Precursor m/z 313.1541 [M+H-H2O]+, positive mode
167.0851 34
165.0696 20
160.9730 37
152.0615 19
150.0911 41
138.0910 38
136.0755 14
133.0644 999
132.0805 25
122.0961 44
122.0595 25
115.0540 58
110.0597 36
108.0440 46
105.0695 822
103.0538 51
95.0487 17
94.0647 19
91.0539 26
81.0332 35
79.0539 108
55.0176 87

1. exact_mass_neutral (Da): 330.1580
2. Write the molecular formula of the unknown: C18H22N2O4
3. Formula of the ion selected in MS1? C18H21N2O3+
4. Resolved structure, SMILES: CCOc1ccc(NC(=O)NCC2(O)CCCc3occc32)cc1
5. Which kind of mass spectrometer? Orbitrap ID-X
6. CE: NCE 60%
